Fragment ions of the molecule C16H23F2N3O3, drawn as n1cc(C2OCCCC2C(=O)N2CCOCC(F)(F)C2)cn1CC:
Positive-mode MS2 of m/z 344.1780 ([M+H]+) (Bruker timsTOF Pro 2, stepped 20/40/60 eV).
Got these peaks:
strong (>30%): 120.026 344.179
medium (5-30%): 109.076 134.042 135.092 163.124 164.052 207.113
weak (<5%): 74.004 81.045 102.035 123.056 161.108 179.082 179.118 244.126
CCS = 172.0
